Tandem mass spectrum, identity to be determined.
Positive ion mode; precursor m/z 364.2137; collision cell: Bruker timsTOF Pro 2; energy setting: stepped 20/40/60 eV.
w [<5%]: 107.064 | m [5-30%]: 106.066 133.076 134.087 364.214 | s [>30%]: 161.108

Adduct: [M+H]+
Formula: C21H25N5O
Smiles: OCCn1nc(-c2ccccc2)cc1NCc1ccc(N2CCCC2)nc1
